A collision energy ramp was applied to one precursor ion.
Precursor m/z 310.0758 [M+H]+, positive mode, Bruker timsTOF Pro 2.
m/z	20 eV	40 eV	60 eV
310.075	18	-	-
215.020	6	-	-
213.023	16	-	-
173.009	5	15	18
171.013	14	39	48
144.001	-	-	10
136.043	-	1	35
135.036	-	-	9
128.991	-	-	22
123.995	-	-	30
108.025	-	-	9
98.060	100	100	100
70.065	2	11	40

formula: C14H13ClFN3O2
smiles: O=C1CCCC(Cc2nc(-c3ccc(Cl)cc3F)no2)N1
